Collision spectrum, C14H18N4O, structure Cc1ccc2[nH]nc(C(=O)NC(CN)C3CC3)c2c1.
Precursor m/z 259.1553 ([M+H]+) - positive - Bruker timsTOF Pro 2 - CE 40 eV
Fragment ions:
strong (>30%): 159.0557 [C9H7N2O+]
medium (5-30%): 104.0503 131.0612 [C8H7N2+] 158.0721 [C9H8N3+]
weak (<5%): 77.0397 [C6H5+] 84.0818 [C5H10N+] 103.0549
